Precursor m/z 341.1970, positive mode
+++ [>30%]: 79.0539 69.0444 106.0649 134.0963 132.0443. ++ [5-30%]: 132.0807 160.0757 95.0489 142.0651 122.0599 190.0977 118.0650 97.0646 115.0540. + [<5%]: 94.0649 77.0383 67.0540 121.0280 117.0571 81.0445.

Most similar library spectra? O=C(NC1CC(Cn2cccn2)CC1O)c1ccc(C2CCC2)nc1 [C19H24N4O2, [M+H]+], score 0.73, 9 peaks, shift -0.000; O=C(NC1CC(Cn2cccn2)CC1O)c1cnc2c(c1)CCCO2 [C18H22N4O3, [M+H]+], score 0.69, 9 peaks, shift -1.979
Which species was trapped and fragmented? [M+H]+
What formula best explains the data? C19H24N4O2
Annotated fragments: 160.0757 C10H10NO+, 134.0963 C9H12N+, 132.0807 C9H10N+, 132.0443 C8H6NO+, 106.0649 C7H8N+, 95.0489 C6H7O+, 79.0539 C6H7+, 69.0444 C3H5N2+
Index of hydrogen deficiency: 10
What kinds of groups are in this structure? alcohol; urea; benzene ring; pyrazole
Output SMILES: O=C(NC1CC(Cn2cccn2)CC1O)N1CCCc2ccccc21
Which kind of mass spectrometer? Orbitrap ID-X
Collision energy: 60% (normalized)
